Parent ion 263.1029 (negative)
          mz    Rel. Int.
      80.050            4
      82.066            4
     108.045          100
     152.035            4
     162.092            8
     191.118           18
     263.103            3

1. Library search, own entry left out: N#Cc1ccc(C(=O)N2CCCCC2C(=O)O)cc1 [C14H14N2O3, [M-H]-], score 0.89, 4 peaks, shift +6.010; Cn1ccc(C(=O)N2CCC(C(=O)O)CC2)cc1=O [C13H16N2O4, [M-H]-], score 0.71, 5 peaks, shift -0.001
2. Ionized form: [M-H]-
3. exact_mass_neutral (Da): 264.1110
4. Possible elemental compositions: C8H17ClN6O2 (+0.1 ppm), C7H17N6O3P (+0.8 ppm), C11H18F2N2OS (-2.3 ppm), C13H16N2O4 (-3.1 ppm), C13H19ClF2O (+3.5 ppm); 9 CHNOPSFCl formulas within 5 ppm
5. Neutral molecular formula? C13H16N2O4
6. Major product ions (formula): 191.118 C11H15N2O-; 108.045 C6H6NO-; 80.050 C5H6N-
7. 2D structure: Cn1ccc(C(=O)N2CCCCC2C(=O)O)cc1=O
8. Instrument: Orbitrap ID-X
9. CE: NCE 30
